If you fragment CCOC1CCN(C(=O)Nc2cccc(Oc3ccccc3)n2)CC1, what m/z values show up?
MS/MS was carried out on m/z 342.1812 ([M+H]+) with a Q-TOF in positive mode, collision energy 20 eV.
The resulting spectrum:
(84.081;9) C5H10N+ / (128.072;5) C6H10NO2+ / (130.124;33) C7H16NO+ / (156.103;9) C8H14NO2+ / (213.067;70) C12H9N2O2+ / (296.139;3) C17H18N3O2+ / (342.182;100) C19H24N3O3+
Collision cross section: 188.1
